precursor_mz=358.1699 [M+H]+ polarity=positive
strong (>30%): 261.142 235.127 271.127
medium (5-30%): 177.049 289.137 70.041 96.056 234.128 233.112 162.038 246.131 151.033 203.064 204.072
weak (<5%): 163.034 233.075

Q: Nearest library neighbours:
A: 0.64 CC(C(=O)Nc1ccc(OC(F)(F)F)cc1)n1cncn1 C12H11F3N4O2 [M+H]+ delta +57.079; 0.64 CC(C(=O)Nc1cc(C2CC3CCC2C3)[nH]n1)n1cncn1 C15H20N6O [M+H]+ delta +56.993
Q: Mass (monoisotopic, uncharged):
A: 357.1623
Q: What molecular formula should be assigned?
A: C18H23N5OS
Q: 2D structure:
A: CC(C(=O)Nc1sc2c(c1C#N)CCC(C(C)(C)C)C2)n1cncn1
Q: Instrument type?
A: Bruker timsTOF Pro 2
Q: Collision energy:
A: 40 eV
Q: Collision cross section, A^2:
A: 194.6
